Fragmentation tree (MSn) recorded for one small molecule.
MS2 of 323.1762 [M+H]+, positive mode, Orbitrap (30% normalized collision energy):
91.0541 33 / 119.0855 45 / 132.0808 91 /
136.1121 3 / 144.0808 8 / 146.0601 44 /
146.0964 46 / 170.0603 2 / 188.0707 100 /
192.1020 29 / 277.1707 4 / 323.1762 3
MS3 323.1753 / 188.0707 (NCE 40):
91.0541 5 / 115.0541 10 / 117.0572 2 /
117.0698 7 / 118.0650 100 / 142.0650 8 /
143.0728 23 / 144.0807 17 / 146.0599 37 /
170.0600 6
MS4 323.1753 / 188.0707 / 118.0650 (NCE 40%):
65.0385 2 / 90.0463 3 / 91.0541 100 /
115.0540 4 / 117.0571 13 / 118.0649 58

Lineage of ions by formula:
C20H23N2O2+, minus C9H13N gives C11H10NO2+, minus C3H2O2 gives C8H8N+
FORMULA: C20H22N2O2
NAME: N-(2-phenylpropyl)tryptophan
SMILES: CC(CNC(Cc1c[nH]c2ccccc12)C(=O)O)c1ccccc1
